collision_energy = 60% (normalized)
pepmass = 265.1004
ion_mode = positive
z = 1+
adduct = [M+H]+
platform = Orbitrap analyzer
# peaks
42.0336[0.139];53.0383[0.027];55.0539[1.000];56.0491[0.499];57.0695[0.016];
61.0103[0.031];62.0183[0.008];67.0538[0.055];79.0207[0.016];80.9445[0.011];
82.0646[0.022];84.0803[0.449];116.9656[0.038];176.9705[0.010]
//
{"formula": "C13H16N2O2S", "smiles": "COc1ccc2nc(OC3CCNCC3)sc2c1"}
